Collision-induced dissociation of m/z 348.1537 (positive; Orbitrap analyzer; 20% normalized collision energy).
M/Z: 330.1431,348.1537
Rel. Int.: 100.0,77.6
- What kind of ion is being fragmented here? [M+H]+
- Enter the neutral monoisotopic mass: 347.1452
- Based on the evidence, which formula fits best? C20H23ClFNO
- Label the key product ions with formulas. 330.1431 C20H22ClFN+
- Top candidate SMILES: C(C(O)c1ccc(Cl)cc1)N1CCC(Cc2ccc(F)cc2)CC1
- Assigned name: Eliprodil
